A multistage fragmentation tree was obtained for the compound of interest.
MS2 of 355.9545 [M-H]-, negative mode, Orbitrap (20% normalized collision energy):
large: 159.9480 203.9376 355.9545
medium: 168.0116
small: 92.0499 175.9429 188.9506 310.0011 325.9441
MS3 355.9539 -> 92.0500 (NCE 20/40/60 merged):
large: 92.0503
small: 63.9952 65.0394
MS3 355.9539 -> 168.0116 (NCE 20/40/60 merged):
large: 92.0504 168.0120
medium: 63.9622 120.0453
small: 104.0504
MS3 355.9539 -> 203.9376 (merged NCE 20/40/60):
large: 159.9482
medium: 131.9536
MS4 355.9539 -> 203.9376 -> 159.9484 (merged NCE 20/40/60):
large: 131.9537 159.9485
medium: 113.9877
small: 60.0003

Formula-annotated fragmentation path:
C14H8Cl2NO4S- -(C8H2Cl2O4S)-> C6H6N-
C14H8Cl2NO4S- -(C7H2Cl2O2)-> C7H6NO2S-
Molecular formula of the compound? C14H9Cl2NO4S. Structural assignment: O=C(c1cc(Cl)c(O)c(Cl)c1)N1CS(=O)(=O)c2ccccc21. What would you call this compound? Dotinurad.
